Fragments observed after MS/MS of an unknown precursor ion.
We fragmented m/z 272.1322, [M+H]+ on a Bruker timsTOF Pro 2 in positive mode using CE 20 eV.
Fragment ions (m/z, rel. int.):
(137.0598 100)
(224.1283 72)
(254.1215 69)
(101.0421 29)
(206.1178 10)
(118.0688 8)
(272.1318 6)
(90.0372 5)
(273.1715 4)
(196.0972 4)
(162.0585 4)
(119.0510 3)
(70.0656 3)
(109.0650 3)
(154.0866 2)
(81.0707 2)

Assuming [M+H]+, subtracting the adduct gives 272.1322 - 1.0073 = 271.1249 Da for the neutral.
A 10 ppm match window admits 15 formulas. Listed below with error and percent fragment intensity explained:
C11H15F2N5O +1.7 ppm, 25%
C13H21NO3S +2.6 ppm, 97%
C11H23F2NS2 +3.4 ppm, 38%
C7H22N5O2PS +6.4 ppm, 48%
In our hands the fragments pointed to C13H21NO3S: +2.6 ppm, RDBE 4.
What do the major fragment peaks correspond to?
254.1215 C13H20NO2S+, loss of water (H2O)
224.1283 C12H18NO3+, loss of methanethiol (CH4S)
206.1178 C12H16NO2+, loss of CH6OS
137.0598 C8H9O2+, loss of C5H13NOS
118.0688 C5H12NS+, loss of C8H10O3
101.0421 C5H9S+, loss of C8H13NO3
90.0372 C3H8NS+, loss of C10H14O3
Substructures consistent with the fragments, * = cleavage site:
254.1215 *CC(CCSC)NC(=O)c1occc1C(C)C
224.1283 *CCC(CO)NC(=O)c1occc1C(C)C
206.1178 *CCC(C*)NC(=O)c1occc1C(C)C
137.0598 *C(=O)c1occc1C(C)C
Verdict: CSCCC(CO)NC(=O)c1occc1C(C)C (formula C13H21NO3S).
